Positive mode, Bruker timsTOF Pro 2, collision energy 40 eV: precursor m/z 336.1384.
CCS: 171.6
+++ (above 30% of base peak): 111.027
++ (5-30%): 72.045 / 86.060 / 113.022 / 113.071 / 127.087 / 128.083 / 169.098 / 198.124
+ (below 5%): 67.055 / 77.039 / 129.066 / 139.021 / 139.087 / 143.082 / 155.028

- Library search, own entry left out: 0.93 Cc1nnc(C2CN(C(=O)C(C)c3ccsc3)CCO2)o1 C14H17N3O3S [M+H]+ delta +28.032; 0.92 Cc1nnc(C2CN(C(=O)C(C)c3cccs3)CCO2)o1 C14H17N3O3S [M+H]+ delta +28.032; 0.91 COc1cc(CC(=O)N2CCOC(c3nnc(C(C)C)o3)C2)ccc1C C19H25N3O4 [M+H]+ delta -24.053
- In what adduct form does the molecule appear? [M+H]+
- Determine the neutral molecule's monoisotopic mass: 335.1304
- Candidate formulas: C11H24F3N3OS2 (-0.5 ppm), C16H21N3O3S (+2.3 ppm), C12H25F3NO2PS (+4.6 ppm); 60 CHNOPSFCl formulas within 10 ppm
- Predicted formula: C16H21N3O3S
- Substructure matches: amide, morpholine, thiophene
- Translate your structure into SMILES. CC(C)c1nnc(C2CN(C(=O)C(C)c3ccsc3)CCO2)o1
- What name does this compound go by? 1-{2-[5-(propan-2-yl)-1,3,4-oxadiazol-2-yl]morpholin-4-yl}-2-(thiophen-3-yl)propan-1-one
